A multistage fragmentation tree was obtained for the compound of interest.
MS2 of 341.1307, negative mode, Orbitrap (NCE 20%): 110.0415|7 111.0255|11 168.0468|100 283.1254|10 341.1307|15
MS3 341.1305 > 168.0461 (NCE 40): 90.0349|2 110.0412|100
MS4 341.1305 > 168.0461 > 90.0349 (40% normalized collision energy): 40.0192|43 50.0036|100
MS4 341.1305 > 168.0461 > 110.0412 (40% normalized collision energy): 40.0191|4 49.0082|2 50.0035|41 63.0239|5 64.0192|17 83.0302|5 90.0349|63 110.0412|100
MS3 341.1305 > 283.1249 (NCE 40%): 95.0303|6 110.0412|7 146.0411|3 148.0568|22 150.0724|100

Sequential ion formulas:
C19H18FN2O3- -(C11H11NO)-> C8H7FNO2- -(C2H3FO2)-> C6H4N-
C19H18FN2O3- -(C11H11NO)-> C8H7FNO2- -(C2H2O2)-> C6H5FN-
C19H18FN2O3- -(C2H2O2)-> C17H16FN2O-
Q: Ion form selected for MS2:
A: [M-H]-
Q: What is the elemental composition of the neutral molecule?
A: C19H19FN2O3
Q: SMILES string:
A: N(C(=O)COc1ccc(F)cc1)C1CCC(=O)NC1c1ccccc1
Q: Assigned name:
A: rac-2-(4-fluorophenoxy)-N-[(2R,3S)-6-oxo-2-phenylpiperidin-3-yl]acetamide
